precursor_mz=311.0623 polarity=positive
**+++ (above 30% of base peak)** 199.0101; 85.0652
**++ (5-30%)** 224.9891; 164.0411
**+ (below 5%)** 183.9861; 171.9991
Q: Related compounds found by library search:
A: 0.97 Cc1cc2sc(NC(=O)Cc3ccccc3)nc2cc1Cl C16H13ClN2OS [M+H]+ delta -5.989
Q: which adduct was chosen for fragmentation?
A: [M+H]+
Q: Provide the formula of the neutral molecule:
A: C14H15ClN2O2S
Q: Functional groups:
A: amide; benzene ring; thiazole; aryl chloride
Q: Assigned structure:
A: Cc1ccc(Cl)c2sc(NC(=O)C3OCCC3C)nc12
Q: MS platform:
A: Bruker timsTOF Pro 2
Q: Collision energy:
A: 40 eV
